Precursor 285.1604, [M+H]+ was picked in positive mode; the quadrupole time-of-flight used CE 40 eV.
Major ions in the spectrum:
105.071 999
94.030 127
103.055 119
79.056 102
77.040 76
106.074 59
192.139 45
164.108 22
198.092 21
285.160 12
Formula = C17H20N2O2
Smiles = O=C(c1ccc[nH]1)N(CCc1ccccc1)C1CCOC1
Name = N-(oxolan-3-yl)-N-(2-phenylethyl)-1H-pyrrole-2-carboxamide
